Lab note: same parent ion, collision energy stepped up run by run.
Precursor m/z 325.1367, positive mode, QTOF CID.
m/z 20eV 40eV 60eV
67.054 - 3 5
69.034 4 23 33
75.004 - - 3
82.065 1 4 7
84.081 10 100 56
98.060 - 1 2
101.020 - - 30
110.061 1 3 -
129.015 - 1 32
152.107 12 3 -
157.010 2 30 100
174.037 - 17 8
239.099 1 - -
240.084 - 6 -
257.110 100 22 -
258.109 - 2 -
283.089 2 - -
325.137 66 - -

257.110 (C12H15F2N2O2+) rules the low-energy spectrum, and 157.010 (C7H3F2O2+) rules the high-energy one.
Adduct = [M+H]+
Fragments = 257.110 C12H15F2N2O2+; 174.037 C7H6F2NO2+; 157.010 C7H3F2O2+; 152.107 C9H14NO+; 129.015 C6H3F2O+; 101.020 C5H3F2+; 84.081 C5H10N+; 69.034 C4H5O+
Formula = C16H18F2N2O3
Name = N-(1-cyclopropanecarbonylpiperidin-4-yl)-2,6-difluoro-3-hydroxybenzamide
Smiles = O=C(NC1CCN(C(=O)C2CC2)CC1)c1c(F)ccc(O)c1F
